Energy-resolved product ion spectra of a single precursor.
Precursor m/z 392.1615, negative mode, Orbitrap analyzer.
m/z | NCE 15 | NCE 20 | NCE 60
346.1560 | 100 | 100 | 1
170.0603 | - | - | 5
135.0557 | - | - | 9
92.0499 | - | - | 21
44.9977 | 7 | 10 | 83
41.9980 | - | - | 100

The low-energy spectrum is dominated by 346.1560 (C21H20N3O2-), the high-energy spectrum by 41.9980 (CNO-).
By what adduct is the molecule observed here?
[M+HCOO]-
Fragment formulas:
346.1560 C21H20N3O2-, 92.0499 C6H6N-, 41.9980 CNO-
Formula:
C21H21N3O2
Putative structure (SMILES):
Cc1ccc(C(=O)NCCCNC(=O)c2cccc3ccccc23)cn1
